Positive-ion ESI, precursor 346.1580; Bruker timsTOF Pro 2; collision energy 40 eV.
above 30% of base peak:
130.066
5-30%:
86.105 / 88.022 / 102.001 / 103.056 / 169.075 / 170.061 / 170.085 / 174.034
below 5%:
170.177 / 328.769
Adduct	[M+H]+
Precursor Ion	C18H24N3O2S+
Diagnostic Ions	130.066 = indolylmethyl (quinolinium)
Formula	C18H23N3O2S
Rdbe	9
Groups	amide; thioether; benzene ring; indole
Smiles	CCC(C)NC(=O)C1CSCN1C(=O)Cc1c[nH]c2ccccc12
